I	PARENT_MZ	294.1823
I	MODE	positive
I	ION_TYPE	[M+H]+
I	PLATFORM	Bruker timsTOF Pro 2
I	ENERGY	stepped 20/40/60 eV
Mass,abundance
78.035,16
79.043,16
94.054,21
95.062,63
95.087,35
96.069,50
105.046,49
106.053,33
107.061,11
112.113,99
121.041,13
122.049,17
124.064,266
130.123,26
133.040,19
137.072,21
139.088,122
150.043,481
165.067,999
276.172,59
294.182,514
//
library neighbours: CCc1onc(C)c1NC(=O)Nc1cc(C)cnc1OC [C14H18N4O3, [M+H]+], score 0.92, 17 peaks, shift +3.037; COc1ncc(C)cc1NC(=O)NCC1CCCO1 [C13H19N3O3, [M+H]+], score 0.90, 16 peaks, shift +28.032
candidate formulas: C8H23N9OS (+1.4 ppm), C15H23N3O3 (+3.7 ppm), C13H25F2N3S (+4.4 ppm), C15H23F4N (-5.6 ppm), C9H24N7O2P (+7.2 ppm); 14 CHNOPSFCl formulas within 10 ppm
formula: C15H23N3O3
precursor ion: C15H24N3O3+
smiles: COc1ncc(C)cc1NC(=O)NCC1(O)CCCCC1
